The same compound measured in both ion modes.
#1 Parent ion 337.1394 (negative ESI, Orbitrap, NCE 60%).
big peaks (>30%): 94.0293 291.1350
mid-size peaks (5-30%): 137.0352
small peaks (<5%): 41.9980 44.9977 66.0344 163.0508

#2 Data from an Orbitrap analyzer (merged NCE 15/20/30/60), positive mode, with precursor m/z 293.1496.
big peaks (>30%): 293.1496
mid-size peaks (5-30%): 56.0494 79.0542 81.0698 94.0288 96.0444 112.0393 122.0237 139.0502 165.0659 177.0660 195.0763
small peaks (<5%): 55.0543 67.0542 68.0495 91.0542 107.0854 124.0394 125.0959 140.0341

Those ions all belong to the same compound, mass 292.1412 from 337.1394 as [M+HCOO]-; 292.1423 from 293.1496 as [M+H]+.
Question: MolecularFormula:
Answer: C15H20N2O4
Question: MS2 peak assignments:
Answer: from the [M+H]+ precursor, 195.0763 C9H11N2O3+; 139.0502 C6H7N2O2+; 122.0237 C6H4NO2+; 96.0444 C5H6NO+; 94.0288 C5H4NO+
Question: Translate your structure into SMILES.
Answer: O=C(NC1CCOC2(CCOCC2)C1)c1cncc(O)c1
